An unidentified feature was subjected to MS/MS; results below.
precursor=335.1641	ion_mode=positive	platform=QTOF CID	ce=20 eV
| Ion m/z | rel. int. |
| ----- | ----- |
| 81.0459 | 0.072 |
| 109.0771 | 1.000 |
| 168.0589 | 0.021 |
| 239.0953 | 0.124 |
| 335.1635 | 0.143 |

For [M+H]+ the neutral molecule weighs 335.1641 - 1.0073 = 334.1568.
Of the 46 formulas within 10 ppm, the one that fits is C17H23ClN4O (+2.3 ppm, RDBE 8).
Proposed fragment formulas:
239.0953 C12H16ClN2O+, loss of C5H8N2
109.0771 C6H9N2+, loss of C11H15ClN2O
81.0459 C4H5N2+, loss of C13H19ClN2O
Bond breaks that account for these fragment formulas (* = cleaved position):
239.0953 *CN(C)CC(=O)NCCc1ccc(Cl)cc1
109.0771 *Cc1ccnn1CC
The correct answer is N-[2-(4-chlorophenyl)ethyl]-2-{[(1-ethyl-1H-pyrazol-5-yl)methyl](methyl)amino}acetamide, C17H23ClN4O, SMILES CCn1nccc1CN(C)CC(=O)NCCc1ccc(Cl)cc1.
